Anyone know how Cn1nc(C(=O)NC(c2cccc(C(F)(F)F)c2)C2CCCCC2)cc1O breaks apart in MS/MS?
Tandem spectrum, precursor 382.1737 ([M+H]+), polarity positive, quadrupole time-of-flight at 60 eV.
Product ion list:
# abundant (30-100%)
125.0347 [C5H5N2O2+]	159.0418 [C8H6F3+]
# less abundant (5-30%)
109.0449 [C7H6F+]	133.0450	153.0512 [C9H7F2+]	165.0510 [C10H7F2+]	173.0574 [C9H8F3+]	185.0578 [C10H8F3+]
# low abundance (0-5%)
81.0699 [C6H9+]	116.0620	145.0444	164.0433
